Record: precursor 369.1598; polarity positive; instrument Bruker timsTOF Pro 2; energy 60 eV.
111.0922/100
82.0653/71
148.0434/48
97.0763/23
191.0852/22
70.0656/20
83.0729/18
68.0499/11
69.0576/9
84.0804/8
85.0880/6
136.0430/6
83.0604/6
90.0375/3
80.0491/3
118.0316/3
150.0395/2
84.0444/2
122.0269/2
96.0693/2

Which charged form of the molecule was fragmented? [M+H]+. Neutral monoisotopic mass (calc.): 368.1518. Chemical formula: C16H24N4O4S. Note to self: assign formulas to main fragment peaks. 148.0434 C5H10NO2S+, 111.0922 C6H11N2+, 97.0763 C5H9N2+, 83.0729 C5H9N+, 82.0653 C5H8N+, 70.0656 C4H8N+, 69.0576 C4H7N+, 68.0499 C4H6N+. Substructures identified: amide, tertiary amine, sulfonamide, benzene ring. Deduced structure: CNC(=O)c1cccc(NC(=O)CN2CCCN(S(C)(=O)=O)CC2)c1.
